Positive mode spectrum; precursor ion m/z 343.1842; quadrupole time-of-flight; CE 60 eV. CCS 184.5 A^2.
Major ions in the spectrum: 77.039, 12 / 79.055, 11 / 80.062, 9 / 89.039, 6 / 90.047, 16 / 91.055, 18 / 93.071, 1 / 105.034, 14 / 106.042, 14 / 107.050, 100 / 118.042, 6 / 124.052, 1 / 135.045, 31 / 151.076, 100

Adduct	[M+H]+
Formula	C17H24F2N2O3
Groups	methoxy; urea; benzene ring
Smiles	c1c(CNC(=O)NCC2CCC(F)(F)CC2)ccc(OC)c1OC
